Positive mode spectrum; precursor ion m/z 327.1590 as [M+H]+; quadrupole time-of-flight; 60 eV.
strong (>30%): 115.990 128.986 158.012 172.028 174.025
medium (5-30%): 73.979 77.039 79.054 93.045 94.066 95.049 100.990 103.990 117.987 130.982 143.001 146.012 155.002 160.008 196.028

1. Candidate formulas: C11H24FN4O4P (-0.6 ppm), C12H26N2O6S (+1.7 ppm), C15H23ClN4O2 (+2.4 ppm), C21H18N4 (-4.4 ppm), C15H28F2OS2 (-9.9 ppm); 45 CHNOPSFCl formulas within 10 ppm
2. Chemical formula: C15H23ClN4O2
3. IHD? 6
4. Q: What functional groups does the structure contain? tertiary amine, pyrrolidine, pyrimidine, aryl chloride
5. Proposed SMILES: CCOc1nc(N2CC3COCC3(CN(C)C)C2)ncc1Cl
